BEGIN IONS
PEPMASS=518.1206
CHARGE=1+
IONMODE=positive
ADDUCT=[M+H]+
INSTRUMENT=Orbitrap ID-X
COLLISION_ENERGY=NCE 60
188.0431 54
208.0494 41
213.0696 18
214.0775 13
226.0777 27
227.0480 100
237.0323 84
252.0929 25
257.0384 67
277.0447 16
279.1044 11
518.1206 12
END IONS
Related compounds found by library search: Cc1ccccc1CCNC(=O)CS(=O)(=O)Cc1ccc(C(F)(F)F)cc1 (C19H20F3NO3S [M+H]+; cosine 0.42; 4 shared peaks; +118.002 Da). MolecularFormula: C25H14F7N5. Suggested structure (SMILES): Fc1ccccc1-c1nc2ccn(Cc3ccc(-c4ccc(C(F)(F)F)cc4C(F)(F)F)nn3)cc-2n1. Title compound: Tegobuvir.
